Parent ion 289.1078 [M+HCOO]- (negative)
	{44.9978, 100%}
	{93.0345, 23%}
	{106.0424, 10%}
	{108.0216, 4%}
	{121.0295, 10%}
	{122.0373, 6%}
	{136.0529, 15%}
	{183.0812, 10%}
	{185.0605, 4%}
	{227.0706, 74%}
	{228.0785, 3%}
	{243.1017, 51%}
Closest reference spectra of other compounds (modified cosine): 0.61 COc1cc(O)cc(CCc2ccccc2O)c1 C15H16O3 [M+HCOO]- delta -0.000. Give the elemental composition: C15H16O3. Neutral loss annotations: CH2O2 (formic acid from the adduct) to 243.1017. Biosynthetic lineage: Shikimates and Phenylpropanoids / Stilbenoids. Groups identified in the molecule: phenol; methoxy; benzene ring. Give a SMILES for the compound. COc1cc(O)cc(CCc2cccc(O)c2)c1. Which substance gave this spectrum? batatasin III. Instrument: Orbitrap ID-X, MSn scans merged into one pseudo-MS2. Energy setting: merged NCE 15/20/40/60.
